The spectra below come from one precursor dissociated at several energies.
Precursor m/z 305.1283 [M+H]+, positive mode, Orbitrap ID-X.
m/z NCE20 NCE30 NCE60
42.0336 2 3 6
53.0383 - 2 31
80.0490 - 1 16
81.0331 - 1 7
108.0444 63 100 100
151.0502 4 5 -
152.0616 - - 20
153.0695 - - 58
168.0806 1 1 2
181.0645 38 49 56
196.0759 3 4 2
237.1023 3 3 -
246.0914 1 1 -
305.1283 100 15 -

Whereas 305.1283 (C19H17N2O2+) is the most intense fragment under gentle conditions, 108.0444 (C6H6NO+) prevails under harsh ones.
{"fragments": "181.0645 C13H9O+, 153.0695 C12H9+, 152.0616 C12H8+, 108.0444 C6H6NO+, 80.0490 C5H6N+", "formula": "C19H16N2O2", "smiles": "CC(=NNC(=O)c1ccc(-c2ccccc2)cc1)c1ccco1"}
